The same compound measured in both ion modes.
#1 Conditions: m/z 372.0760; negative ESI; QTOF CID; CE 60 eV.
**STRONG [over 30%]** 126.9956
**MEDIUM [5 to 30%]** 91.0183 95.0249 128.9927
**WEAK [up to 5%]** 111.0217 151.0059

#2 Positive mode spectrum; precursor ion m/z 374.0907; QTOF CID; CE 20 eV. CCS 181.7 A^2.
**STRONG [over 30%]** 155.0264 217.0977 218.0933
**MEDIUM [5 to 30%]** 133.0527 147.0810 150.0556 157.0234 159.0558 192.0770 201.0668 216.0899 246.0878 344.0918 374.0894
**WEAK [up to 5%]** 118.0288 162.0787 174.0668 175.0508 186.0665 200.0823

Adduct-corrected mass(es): 373.0833 from 372.0760 as [M-H]-; 373.0834 from 374.0907 as [M+H]+.
Assigned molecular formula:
C18H16ClN3O4
Fragment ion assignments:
from the [M+H]+ precursor, 246.0878 C12H12N3O3+, 218.0933 C11H12N3O2+, 192.0770 C9H10N3O2+, 155.0264 C8H8ClO+, 150.0556 C8H8NO2+
Can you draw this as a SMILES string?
COc1ccc(-c2nonc2NC(=O)C(C)Oc2ccccc2Cl)cc1
Which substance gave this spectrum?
2-(2-chlorophenoxy)-N-[4-(4-methoxyphenyl)-1,2,5-oxadiazol-3-yl]propanamide
